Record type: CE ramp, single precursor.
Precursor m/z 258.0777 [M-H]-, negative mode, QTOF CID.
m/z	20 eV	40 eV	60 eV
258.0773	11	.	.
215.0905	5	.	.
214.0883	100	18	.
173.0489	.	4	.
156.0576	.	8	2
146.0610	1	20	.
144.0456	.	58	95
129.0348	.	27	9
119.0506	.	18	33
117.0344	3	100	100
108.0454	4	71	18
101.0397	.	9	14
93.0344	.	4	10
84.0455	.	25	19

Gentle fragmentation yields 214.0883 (C13H12NO2-) as the main ion, while stronger fragmentation makes 117.0344 (C8H5O-) the main ion.
FRAGMENTS	214.0883 C13H12NO2-; 146.0610 C9H8NO-; 144.0456 C9H6NO-; 129.0348 C9H5O-; 119.0506 C8H7O-; 117.0344 C8H5O-; 108.0454 C6H6NO-; 101.0397 C8H5-
FORMULA	C14H13NO4
SMILES	O=C(O)C1(C(=O)NCc2cc3ccccc3o2)CC1
